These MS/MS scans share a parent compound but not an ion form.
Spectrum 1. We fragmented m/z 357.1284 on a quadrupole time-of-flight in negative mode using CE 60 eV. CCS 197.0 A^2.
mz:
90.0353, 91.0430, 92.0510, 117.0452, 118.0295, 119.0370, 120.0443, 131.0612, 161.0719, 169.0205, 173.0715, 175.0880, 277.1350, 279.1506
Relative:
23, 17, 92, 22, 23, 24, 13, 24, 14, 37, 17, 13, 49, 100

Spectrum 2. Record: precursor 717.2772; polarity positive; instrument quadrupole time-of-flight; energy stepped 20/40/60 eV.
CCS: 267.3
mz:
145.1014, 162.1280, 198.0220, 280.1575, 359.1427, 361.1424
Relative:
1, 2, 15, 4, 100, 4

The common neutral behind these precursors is 358.1357 from 357.1284 as [M-H]-; 358.1350 from 717.2772 as [2M+H]+.
Write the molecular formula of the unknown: C19H22N2O3S
Exercise: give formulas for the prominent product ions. from the [M-H]- precursor, 279.1506 C18H19N2O-; 277.1350 C18H17N2O-; 169.0205 C7H7NO2S-; 119.0370 C7H5NO-; 92.0510 C6H6N-
Deduced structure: CC1C(c2ccccc2)CCN1C(=O)c1ccc(NS(C)(=O)=O)cc1
